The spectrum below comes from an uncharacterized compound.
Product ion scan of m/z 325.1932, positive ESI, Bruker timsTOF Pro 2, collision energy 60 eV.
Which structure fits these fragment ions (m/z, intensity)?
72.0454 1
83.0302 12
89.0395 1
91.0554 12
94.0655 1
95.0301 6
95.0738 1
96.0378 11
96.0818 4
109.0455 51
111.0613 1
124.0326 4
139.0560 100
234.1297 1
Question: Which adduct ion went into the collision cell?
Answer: [M+H]+
Question: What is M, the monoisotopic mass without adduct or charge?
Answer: 324.1849
Question: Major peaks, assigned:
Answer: 139.0560 C8H8FO+; 109.0455 C7H6F+; 96.0378 C6H5F+; 95.0301 C6H4F+; 83.0302 C5H4F+
Question: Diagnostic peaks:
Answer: 109.0455 = fluorobenzyl
Question: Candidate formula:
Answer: C17H25FN2O3
Question: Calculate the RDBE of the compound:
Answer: 6
Question: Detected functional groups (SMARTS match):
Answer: amide, alcohol, methoxy, tertiary amine, benzene ring, piperidine, aryl fluoride
Question: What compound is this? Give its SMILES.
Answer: c1(OC)cc(F)cc(CN2CCCC(O)(CC(=O)N(C)C)C2)c1
